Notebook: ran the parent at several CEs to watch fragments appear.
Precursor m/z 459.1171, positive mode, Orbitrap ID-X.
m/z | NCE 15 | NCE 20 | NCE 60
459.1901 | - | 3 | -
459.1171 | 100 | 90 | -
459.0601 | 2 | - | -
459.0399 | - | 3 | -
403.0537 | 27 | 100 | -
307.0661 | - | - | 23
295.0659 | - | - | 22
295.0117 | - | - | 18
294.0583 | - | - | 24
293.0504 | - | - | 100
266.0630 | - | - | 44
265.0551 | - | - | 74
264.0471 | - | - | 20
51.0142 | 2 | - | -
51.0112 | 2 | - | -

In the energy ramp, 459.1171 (C21H23N4O4S2+) starts as the base peak and 293.0504 (C15H9N4OS+) ends as it.
{"adduct": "[M+H]+", "fragments": "403.0537 C17H15N4O4S2+, 307.0661 C16H11N4OS+, 295.0659 C15H11N4OS+, 295.0117 C14H7N4S2+, 293.0504 C15H9N4OS+, 265.0551 C14H9N4S+", "formula": "C21H22N4O4S2", "class": "Organoheterocyclic compounds > Diazanaphthalenes > Benzodiazines", "smiles": "CC(C)(C)S(=O)(=O)c1cc2c(Nc3ccc4scnc4c3)ncnc2cc1OCCO", "name": "RIP2 kinase inhibitor 1"}
